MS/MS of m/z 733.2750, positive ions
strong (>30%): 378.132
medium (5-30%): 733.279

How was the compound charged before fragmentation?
[2M+Na]+
Proposed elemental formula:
C20H21NO5
Can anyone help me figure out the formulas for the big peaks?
378.132 C20H21NNaO5+
Which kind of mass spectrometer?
Bruker timsTOF Pro 2
Which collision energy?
20 eV
Collision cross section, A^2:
260.9
